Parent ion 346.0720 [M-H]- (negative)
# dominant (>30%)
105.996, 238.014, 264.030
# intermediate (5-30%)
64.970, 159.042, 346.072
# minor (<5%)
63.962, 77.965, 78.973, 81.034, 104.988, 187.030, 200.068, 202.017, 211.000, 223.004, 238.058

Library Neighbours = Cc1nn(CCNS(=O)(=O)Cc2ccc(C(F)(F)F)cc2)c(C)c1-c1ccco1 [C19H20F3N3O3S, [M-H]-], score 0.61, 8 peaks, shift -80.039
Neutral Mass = 347.0803
Formula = C15H16F3NO3S
Rdbe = 7
Smiles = c1(CS(=O)(=O)NC(C)Cc2ccco2)ccc(C(F)(F)F)cc1
Instrument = Orbitrap ID-X
Collision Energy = 30% (normalized)
